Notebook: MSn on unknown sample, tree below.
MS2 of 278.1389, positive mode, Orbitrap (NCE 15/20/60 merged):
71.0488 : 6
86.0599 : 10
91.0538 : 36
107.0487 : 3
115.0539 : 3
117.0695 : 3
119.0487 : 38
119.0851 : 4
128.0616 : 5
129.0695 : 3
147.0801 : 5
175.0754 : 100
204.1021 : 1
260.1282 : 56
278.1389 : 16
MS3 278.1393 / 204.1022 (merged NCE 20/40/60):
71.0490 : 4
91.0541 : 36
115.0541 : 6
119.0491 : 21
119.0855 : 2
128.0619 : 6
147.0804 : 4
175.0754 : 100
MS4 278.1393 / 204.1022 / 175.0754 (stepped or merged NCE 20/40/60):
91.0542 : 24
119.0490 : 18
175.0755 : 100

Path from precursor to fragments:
C15H20NO4+, minus C3H6O2 gives C12H14NO2+, minus CH3N gives C11H11O2+
- Precursor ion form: [M+H]+
- what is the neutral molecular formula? C15H19NO4
- In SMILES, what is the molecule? CC(CNC(=O)c1cccc(C2CCOC2)c1)C(=O)O
